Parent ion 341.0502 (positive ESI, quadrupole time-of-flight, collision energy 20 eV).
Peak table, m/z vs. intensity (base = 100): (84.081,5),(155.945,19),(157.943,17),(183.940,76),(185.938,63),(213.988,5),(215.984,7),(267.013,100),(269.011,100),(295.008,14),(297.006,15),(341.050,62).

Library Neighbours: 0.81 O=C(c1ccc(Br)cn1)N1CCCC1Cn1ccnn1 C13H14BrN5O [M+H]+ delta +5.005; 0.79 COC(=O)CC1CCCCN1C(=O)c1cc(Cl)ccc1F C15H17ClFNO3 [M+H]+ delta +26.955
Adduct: [M+H]+
Neutral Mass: 340.0423
Formula: C14H17BrN2O3
Smiles: O(CC)C(=O)C(C)N(C(=O)c1ccc(Br)cn1)C1CC1
